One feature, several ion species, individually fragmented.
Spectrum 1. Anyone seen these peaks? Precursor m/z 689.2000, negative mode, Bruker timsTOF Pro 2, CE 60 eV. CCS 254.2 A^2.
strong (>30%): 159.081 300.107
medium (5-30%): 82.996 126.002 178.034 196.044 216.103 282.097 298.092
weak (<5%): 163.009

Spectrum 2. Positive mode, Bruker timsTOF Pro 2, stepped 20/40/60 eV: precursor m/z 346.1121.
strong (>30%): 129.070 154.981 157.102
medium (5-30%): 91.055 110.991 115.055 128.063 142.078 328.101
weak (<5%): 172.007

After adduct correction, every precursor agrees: 345.1036 from 689.2000 as [2M-H]-; 345.1048 from 346.1121 as [M+H]+.
From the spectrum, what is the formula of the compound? C18H19NO4S. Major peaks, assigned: from the [M+H]+ precursor, 157.102 C12H13+; 154.981 C6H3O3S+; 129.070 C10H9+; 115.055 C9H7+; 91.055 C7H7+. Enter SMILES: O=C(NCC1(CO)CCC1c1ccccc1)c1csc(C(=O)O)c1. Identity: rac-4-({[(1R,2R)-1-(hydroxymethyl)-2-phenylcyclobutyl]methyl}carbamoyl)thiophene-2-carboxylic acid.
